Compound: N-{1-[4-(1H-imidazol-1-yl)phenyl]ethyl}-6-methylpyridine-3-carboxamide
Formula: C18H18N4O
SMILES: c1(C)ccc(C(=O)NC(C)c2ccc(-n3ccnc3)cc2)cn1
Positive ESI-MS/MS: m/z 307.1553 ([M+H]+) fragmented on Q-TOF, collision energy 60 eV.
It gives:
high [over 30%]	118.065 [C8H8N+] / 145.077 [C9H9N2+] / 171.092 [C11H11N2+] / 172.088 [C10H10N3+]
mid [5 to 30%]	91.055 [C7H7+] / 92.050 [C6H6N+] / 94.065 [C6H8N+] / 104.050 [C7H6N+] / 117.059 [C8H7N+] / 130.065 [C9H8N+] / 137.071 [C7H9N2O+] / 144.068 [C9H8N2+] / 156.069 [C10H8N2+]
low [up to 5%]	77.040 [C6H5+] / 78.035 [C5H4N+] / 115.055 / 117.070 / 127.053 / 143.076 / 146.084 [C9H10N2+]
